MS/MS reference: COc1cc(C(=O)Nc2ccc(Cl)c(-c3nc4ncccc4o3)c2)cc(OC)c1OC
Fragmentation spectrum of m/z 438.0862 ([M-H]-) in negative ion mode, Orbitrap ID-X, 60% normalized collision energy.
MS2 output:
|Peak m/z|abundance [%]|Annotation|
|-----|-----|-----|
|137.0237|100||
|135.0318|53||
|408.0393|52|C20H11ClN3O5-|
|81.0339|37||
|120.0084|37||
|315.0172|35||
|364.0125|35||
|329.0420|34||
|109.0289|31||
|336.0177|30||
|393.0157|23||
|320.0226|16||
|65.0390|15||
|297.0063|13||
|155.0342|13||
|270.0066|11|C13H5ClN3O2-|
